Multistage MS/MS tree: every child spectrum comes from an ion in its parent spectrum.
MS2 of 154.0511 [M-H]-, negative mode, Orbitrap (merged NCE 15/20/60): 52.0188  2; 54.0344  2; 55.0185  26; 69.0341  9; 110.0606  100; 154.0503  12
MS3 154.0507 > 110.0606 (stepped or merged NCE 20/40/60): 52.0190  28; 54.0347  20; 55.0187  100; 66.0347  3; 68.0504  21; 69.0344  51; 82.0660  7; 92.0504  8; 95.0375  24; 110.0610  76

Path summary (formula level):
C7H8NO3- -(CO2)-> C6H8NO-
Anyone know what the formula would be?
C7H9NO3
What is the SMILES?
CCc1nc(C)c(C(=O)O)o1
